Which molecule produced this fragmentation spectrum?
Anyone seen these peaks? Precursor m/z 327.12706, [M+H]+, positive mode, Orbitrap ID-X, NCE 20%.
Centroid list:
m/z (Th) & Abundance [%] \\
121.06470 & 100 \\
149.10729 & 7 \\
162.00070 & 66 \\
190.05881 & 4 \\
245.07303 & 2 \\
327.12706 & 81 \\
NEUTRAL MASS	326.1201
FORMULA	C17H18N4OS
GROUPS	amide, benzene ring, piperidine, pyrazole, thiazole
SMILES	Cn1cc(C2CCCN(C(=O)c3ccc4ncsc4c3)C2)cn1
